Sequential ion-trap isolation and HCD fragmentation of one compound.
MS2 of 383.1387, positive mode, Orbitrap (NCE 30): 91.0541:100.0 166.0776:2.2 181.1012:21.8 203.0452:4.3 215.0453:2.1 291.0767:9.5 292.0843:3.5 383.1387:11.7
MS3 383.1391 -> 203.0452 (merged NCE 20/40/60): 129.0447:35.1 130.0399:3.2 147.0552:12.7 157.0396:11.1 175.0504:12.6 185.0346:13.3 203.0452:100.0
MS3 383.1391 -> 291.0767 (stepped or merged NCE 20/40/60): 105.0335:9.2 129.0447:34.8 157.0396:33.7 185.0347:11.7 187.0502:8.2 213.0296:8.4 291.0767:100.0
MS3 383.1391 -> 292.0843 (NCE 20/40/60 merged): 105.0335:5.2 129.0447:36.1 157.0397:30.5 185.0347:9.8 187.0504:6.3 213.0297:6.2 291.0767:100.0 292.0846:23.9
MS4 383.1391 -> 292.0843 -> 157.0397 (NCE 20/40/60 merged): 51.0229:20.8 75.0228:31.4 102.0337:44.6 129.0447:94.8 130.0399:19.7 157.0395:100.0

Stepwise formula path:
C24H19N2O3+ -(C14H12)-> C10H7N2O3+
C24H19N2O3+ -(C7H8)-> C17H11N2O3+
C24H19N2O3+ -(C7H7)-> C17H12N2O3+ -(C8H7O2)-> C9H5N2O+
What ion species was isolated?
[M+H]+
Candidate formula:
C24H18N2O3
Top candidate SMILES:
N#Cc1c[nH]c2cc(OCc3ccccc3)c(OCc3ccccc3)cc2c1=O
